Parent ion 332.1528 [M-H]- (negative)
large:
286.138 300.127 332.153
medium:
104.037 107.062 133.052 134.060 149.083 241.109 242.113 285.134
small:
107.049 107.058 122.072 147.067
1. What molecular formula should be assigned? C16H20FN5O2
2. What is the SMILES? COC1CN(CC(=O)NCc2ccccc2F)CC1c1c[nH]nn1
3. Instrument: Bruker timsTOF Pro 2
4. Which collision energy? 20/40/60 eV combined
5. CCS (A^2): 186.2
